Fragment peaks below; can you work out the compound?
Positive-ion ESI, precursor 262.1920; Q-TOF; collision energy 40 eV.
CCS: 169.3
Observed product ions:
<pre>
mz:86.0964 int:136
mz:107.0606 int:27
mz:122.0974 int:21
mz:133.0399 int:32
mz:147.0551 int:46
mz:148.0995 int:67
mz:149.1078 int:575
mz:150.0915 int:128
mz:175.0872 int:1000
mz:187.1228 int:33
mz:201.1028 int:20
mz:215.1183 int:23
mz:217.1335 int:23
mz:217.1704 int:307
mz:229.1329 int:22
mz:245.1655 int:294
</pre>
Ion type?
[M+H]+
Uncharged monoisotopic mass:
261.1841
What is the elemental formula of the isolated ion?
C15H24N3O+
Determine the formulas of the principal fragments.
245.1655 C15H21N2O+; 217.1704 C14H21N2+; 187.1228 C12H15N2+; 175.0872 C10H11N2O+; 149.1078 C9H13N2+; 148.0995 C9H12N2+; 147.0551 C8H7N2O+; 86.0964 C5H12N+
Note: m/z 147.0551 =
C8H7N2O+
What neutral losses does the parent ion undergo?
H3N (ammonia) to 245.1655; CH3NO (formamide (or NH3 + CO)) to 217.1704
Best-fit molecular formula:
C15H23N3O
What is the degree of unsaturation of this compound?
6
Structural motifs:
amide; primary amine; pyridine
Which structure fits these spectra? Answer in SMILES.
CCCC(C)(N)C(=O)Nc1cnc2c(c1)CCCC2
